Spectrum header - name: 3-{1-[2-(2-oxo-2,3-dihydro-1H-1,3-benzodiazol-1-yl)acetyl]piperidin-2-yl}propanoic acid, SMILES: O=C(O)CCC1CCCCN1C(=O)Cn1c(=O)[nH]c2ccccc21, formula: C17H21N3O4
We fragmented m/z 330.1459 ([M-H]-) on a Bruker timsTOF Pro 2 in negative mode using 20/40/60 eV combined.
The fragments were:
M/Z,rel_int
330.1457,1000
286.1557,93
173.0354,407
156.1028,278
145.0404,679
138.0926,28
133.0401,31
117.0452,134
